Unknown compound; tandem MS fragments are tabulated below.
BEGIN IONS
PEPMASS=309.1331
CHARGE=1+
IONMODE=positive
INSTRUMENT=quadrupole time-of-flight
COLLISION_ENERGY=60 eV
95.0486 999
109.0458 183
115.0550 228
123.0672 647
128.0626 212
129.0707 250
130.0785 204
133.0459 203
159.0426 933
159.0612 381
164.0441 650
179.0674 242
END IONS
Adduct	[M+H]+
Neutral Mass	308.1249
Precursor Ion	C15H16F3N4+
Fragments	179.0674 C11H9F2+; 159.0612 C11H8F+; 159.0426 C8H6F3+; 133.0459 C9H6F+; 129.0707 C10H9+; 123.0672 C5H7N4+; 115.0550 C9H7+; 95.0486 C4H5N3+
Formula	C15H15F3N4
Rdbe	9
Groups	aniline nitrogen; benzene ring; pyrrolidine; pyrimidine; trifluoromethyl
Smiles	Nc1cc(N2CCCC2c2ccccc2C(F)(F)F)ncn1
